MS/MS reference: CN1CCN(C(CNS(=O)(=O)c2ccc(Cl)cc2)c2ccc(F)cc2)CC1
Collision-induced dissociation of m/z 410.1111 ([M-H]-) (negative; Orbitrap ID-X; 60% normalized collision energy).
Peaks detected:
111.0000 (5), 126.0108 (2), 126.9949 (3), 174.9616 (100), 189.9723 (6)
